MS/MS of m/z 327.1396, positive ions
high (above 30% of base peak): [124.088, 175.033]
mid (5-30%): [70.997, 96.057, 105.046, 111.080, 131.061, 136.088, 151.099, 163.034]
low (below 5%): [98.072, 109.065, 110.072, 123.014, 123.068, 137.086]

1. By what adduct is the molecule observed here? [M+H]+
2. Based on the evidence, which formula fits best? C16H18N6S
3. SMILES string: CCc1nnc2n1CCN(Cc1cnc(-c3cccnc3)s1)C2
4. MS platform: Bruker timsTOF Pro 2
5. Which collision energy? 60 eV
6. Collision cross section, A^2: 182.8
